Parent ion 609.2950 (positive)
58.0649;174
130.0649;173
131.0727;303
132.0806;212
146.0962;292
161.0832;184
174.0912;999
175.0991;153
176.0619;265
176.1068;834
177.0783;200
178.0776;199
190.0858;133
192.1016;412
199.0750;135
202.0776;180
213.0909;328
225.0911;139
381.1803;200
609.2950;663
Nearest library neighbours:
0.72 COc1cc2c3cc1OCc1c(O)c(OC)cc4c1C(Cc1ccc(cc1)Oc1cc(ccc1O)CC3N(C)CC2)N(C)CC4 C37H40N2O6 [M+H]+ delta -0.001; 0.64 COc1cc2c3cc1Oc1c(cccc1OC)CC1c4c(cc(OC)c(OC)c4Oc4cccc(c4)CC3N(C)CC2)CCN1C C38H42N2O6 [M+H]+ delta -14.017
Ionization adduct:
[M+H]+
Formulas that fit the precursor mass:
C37H40N2O6 (-1.5 ppm), C33H44N4O3S2 (+3.7 ppm), C31H48Cl2F2O5 (+5.0 ppm); 259 CHNOPSFCl formulas within 5 ppm
What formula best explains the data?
C37H40N2O6
Compound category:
Lignans, neolignans and related compounds
Structural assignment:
COc1cc2c3cc1Oc1c(OC)c(OC)cc4c1C(Cc1ccc(O)c(c1)Oc1ccc(cc1)CC3N(C)CC2)N(C)CC4
Proper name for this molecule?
Berbamine
Dominant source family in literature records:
Berberidaceae
Instrument:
Orbitrap ID-X, MSn scans merged into one pseudo-MS2
CE:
merged NCE 20/40/45/60
